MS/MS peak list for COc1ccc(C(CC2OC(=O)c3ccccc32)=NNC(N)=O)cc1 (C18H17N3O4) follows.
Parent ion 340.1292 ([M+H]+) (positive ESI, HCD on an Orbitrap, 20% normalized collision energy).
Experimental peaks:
Peak m/z = 44.0132, 132.0446, 133.0287, 135.0443, 148.0759, 279.1131, 280.0971, 297.1238, 305.0925, 323.1031, 340.1293
Abundance = 10, 13, 22, 10, 23, 76, 42, 76, 11, 100, 18
